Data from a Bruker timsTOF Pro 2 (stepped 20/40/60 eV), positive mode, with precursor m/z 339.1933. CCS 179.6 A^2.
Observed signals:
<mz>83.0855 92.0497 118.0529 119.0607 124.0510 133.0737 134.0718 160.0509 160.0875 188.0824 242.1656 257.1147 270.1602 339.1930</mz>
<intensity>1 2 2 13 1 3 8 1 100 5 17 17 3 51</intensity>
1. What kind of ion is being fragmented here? [M+H]+
2. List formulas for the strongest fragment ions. 257.1147 C12H13N6O+; 242.1656 C15H20N3+; 160.0875 C9H10N3+
3. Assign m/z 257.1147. C12H13N6O+
4. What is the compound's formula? C18H22N6O
5. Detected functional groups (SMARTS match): amide; benzene ring; imidazole
6. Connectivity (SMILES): C1CCC(n2c(NC(=O)C(C)n3cncn3)nc3ccccc32)CC1
7. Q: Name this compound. N-(1-cyclohexyl-1H-1,3-benzodiazol-2-yl)-2-(1H-1,2,4-triazol-1-yl)propanamide
